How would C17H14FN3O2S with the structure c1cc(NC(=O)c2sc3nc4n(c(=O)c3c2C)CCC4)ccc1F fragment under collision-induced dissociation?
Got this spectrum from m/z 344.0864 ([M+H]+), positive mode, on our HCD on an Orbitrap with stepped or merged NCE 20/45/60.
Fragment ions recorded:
344.0859 70
233.0378 100
207.0586 38
206.0508 9
205.0429 53
178.0194 7
177.0481 3
173.0708 3
172.0631 4
161.0707 3
156.0111 4
152.0163 3
140.0163 10
138.0006 5
110.0398 7
68.0493 4
